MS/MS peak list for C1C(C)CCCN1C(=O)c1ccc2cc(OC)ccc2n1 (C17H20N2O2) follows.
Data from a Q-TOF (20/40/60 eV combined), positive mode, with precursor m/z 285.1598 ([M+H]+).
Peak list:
103.0552:34 115.0426:70[C8H5N+] 143.0376:92[C9H5NO+] 158.0615:999[C10H8NO+] 176.0717:22 186.0557:106[C11H8NO2+] 285.1608:565[C17H21N2O2+]
CCS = 168.7
